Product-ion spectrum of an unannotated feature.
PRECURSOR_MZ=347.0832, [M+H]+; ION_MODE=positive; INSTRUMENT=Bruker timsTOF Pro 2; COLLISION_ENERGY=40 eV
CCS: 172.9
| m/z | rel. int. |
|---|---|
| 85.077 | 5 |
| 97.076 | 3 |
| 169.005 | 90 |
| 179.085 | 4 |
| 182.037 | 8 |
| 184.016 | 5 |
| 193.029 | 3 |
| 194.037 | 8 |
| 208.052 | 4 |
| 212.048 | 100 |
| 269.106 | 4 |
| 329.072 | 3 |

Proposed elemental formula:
C14H19ClN2O4S
In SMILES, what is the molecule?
CC1CN(Cc2c(Cl)cccc2C(=O)O)CCN1S(C)(=O)=O
Identify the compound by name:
3-chloro-2-{[(3S)-4-methanesulfonyl-3-methylpiperazin-1-yl]methyl}benzoic acid
